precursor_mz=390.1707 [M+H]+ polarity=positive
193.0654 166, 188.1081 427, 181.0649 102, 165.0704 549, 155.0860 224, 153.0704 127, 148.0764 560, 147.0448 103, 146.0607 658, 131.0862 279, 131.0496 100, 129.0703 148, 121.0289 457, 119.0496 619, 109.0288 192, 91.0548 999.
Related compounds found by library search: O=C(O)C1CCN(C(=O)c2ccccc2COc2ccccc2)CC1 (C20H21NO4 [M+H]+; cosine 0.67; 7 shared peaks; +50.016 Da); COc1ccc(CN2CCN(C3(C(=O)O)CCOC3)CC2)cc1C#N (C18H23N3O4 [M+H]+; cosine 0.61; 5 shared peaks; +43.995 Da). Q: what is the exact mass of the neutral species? 389.1627. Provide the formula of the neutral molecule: C24H23NO4. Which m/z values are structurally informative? 91.0548 = benzyl/tropylium. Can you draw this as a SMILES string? C(=O)(c1ccccc1COc1ccccc1)N(C)CC1COc2ccccc2O1. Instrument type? Bruker timsTOF Pro 2. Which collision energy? 60 eV. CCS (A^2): 188.4.
